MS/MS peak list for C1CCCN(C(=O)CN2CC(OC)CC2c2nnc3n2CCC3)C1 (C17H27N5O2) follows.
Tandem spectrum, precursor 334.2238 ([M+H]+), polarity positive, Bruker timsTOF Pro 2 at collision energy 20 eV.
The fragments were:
MZ=110.072|INT=3 (C5H8N3+); MZ=193.134|INT=8 (C11H17N2O+); MZ=221.141|INT=8 (C11H17N4O+);
MZ=225.161|INT=100 (C12H21N2O2+); MZ=249.136|INT=7 (C12H17N4O2+); MZ=334.225|INT=17 (C17H28N5O2+)
Collision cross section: 183.7
